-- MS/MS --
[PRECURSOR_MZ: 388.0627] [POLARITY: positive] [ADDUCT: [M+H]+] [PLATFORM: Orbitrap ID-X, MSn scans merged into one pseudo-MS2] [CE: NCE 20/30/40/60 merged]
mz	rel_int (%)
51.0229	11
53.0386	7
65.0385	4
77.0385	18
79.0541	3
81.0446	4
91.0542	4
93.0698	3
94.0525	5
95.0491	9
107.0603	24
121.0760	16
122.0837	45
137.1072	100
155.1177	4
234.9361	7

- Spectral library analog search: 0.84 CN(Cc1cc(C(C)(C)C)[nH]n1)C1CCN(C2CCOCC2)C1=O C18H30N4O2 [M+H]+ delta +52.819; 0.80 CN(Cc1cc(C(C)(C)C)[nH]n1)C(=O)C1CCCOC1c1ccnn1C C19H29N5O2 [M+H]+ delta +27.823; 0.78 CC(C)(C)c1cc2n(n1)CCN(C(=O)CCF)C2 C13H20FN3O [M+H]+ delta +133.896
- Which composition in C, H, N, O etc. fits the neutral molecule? C13H18IN5O
- Major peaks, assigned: 137.1072 C8H13N2+, 122.0837 C7H10N2+, 107.0603 C6H7N2+
- What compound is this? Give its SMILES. Cn1ncc(I)c1C(=O)NCc1cc(C(C)(C)C)n[nH]1
